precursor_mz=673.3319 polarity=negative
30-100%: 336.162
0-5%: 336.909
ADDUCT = [2M-H]-
FORMULA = C18H24FNO4
RDBE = 7
INSTRUMENT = Bruker timsTOF Pro 2
COLLISION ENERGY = 20 eV
CCS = 251.9
